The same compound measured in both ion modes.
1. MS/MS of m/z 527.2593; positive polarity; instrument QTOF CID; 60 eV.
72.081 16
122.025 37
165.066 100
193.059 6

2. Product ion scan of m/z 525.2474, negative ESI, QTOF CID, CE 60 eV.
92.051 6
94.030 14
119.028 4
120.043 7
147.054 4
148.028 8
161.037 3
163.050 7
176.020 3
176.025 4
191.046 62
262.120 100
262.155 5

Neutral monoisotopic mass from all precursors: 263.1260 from 527.2593 as [2M+H]+, 263.1273 from 525.2474 as [2M-H]-.
Formula: C13H17N3O3
Fragments: from the [2M+H]+ precursor, 193.059 C9H9N2O3+; 165.066 C8H9N2O2+; 122.025 C6H4NO2+; 72.081 C4H10N+
Smiles: CC(NC(=O)c1cncc(O)c1)C(=O)N1CCCC1
